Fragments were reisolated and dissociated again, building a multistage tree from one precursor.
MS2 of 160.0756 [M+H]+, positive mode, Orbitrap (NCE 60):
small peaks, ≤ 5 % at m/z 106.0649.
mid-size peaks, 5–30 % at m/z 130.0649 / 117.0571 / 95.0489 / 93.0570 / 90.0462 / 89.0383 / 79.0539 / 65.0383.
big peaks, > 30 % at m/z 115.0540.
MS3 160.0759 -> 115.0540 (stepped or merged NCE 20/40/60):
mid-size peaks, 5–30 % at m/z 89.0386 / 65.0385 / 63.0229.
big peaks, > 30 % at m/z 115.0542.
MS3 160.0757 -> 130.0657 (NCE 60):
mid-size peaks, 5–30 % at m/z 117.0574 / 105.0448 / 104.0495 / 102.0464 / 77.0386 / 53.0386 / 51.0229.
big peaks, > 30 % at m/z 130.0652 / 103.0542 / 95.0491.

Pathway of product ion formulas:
C10H10NO+ -(CH3NO)-> C9H7+
C10H10NO+ -(CH2O)-> C9H8N+
{"formula": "C10H9NO", "name": "3-(furan-2-yl)aniline", "smiles": "Nc1cccc(-c2ccco2)c1"}
